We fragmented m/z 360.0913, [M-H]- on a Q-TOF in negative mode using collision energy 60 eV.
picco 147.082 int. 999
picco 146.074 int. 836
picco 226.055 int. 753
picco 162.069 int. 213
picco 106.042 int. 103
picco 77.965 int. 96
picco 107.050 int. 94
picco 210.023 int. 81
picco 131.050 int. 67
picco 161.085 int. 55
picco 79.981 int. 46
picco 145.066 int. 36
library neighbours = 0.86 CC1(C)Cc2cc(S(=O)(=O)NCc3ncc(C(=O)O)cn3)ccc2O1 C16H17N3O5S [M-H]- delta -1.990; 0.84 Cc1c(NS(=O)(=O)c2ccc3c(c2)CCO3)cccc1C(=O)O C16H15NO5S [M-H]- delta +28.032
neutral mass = 361.0984
formula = C18H19NO5S
fragments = 226.055 C10H12NO3S-, 147.082 C10H11O-, 146.074 C10H10O-
smiles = CC1(C)Cc2cc(S(=O)(=O)NCc3ccc(C(=O)O)cc3)ccc2O1
name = 4-[(2,2-dimethyl-2,3-dihydro-1-benzofuran-5-sulfonamido)methyl]benzoic acid
